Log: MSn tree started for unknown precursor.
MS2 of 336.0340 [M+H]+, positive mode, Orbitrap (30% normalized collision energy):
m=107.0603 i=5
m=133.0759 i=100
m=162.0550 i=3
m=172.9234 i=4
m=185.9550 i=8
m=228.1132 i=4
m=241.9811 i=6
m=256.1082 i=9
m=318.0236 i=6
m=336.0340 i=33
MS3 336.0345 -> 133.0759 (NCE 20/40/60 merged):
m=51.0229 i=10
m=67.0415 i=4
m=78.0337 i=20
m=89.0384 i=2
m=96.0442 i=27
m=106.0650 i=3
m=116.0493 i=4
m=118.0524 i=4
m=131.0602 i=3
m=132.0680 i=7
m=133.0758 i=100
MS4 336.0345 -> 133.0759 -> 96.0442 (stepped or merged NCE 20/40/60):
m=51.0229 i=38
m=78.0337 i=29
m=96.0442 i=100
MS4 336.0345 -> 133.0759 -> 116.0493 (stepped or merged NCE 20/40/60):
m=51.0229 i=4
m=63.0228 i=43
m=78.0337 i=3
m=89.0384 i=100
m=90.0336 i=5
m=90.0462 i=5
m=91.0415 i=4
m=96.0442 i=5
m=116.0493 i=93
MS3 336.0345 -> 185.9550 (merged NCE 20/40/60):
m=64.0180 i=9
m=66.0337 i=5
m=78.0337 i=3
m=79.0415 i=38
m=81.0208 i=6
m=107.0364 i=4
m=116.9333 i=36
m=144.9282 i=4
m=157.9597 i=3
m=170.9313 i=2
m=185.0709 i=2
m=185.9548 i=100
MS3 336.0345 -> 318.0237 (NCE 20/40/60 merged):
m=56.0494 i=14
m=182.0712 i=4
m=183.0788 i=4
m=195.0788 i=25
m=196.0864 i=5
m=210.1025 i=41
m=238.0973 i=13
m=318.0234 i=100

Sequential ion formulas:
C14H15BrN3O2+ -(C6H6BrNO2)-> C8H9N2+ -(H3N)-> C8H6N+
C14H15BrN3O2+ -(C8H10N2O)-> C6H5BrNO+
C14H15BrN3O2+ -(H2O)-> C14H13BrN3O+
{"formula": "C14H14BrN3O2", "smiles": "CN(C(=O)c1ccc(Br)o1)C1CN(c2ccccn2)C1"}
